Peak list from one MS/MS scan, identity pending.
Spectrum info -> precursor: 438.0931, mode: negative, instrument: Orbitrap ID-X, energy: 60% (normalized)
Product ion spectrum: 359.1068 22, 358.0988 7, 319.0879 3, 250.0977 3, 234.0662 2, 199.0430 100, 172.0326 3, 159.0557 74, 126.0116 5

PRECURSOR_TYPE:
[M-H]-
Deduce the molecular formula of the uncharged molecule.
C22H18FN3O4S
Functional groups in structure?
methoxy, aniline nitrogen, sulfonamide, benzene ring, pyrimidine, aryl fluoride
Give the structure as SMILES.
COc1ccc(S(=O)(=O)Nc2ccc(-n3c(C)nc4ccccc4c3=O)cc2)cc1F
